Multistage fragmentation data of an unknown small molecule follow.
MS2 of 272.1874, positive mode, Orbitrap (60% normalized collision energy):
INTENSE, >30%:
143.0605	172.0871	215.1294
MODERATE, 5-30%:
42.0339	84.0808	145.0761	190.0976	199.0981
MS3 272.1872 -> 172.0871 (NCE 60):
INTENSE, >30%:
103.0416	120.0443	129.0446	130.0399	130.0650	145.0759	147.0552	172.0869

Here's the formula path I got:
C15H22N5+ -(C5H12N2)-> C10H10N3+
{"adduct": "[M+H]+", "formula": "C15H21N5", "smiles": "CN1CCN(c2nc(N(C)C)c3ccccc3n2)CC1"}
